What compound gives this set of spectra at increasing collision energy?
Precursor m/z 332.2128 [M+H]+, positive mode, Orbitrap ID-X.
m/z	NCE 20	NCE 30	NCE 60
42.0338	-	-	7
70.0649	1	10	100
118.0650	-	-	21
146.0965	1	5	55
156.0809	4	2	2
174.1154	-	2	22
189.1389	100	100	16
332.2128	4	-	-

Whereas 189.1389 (C12H17N2+) is the most intense fragment under gentle conditions, 70.0649 (C4H8N+) prevails under harsh ones.
Fragment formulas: 189.1389 C12H17N2+; 174.1154 C11H14N2+; 146.0965 C10H12N+; 118.0650 C8H8N+; 70.0649 C4H8N+
Chemical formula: C22H25N3
Chemical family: Piperazines
Structure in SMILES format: Cc1cccc(N2CCN(CCc3ccc4ccccc4n3)CC2)c1
What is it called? Centhaquine
